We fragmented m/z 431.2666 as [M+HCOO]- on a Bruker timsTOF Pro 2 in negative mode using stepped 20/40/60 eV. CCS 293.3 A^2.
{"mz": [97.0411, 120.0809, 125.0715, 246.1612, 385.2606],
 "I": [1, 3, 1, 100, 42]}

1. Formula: C22H34N4O2
2. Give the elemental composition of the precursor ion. C23H35N4O4-
3. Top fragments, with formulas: 385.2606 C22H33N4O2-, 246.1612 C14H20N3O-, 120.0809 C8H10N-
4. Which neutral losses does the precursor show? CH2O2 (formic acid from the adduct) to 385.2606
5. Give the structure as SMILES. Cc1cccc(NC(=O)CN2CCN(C(=O)NC3CCC(C)CC3)CC2)c1C
